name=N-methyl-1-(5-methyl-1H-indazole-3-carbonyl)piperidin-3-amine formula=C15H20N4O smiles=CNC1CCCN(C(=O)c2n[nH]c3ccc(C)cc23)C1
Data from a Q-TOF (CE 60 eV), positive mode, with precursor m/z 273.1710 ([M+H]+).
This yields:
strong (>30%): 104.050 159.056 77.039
medium (5-30%): 131.061 84.081 103.055
weak (<5%): 102.034
